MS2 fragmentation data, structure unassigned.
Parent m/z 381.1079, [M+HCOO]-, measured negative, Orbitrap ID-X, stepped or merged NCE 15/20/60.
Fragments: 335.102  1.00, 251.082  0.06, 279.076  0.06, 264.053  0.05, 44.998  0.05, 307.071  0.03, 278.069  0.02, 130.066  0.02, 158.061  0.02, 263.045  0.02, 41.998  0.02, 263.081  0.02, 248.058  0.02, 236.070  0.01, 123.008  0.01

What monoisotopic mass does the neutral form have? 336.1110
Formula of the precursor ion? C20H17N2O6-
Fragment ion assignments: 335.102 C19H15N2O4-; 307.071 C17H11N2O4-; 279.076 C16H11N2O3-; 251.082 C15H11N2O2-
Which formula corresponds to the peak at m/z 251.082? C15H11N2O2-
Which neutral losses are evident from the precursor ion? CH2O2 (formic acid from the adduct) to 335.102
Give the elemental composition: C19H16N2O4
Unsaturation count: 13
Which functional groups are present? amide, benzene ring, pyridine
Annotation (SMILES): Cn1cc(C(=O)Nc2ccc3c(c2)OCCO3)c2ccccc2c1=O
What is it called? CeMMEC1
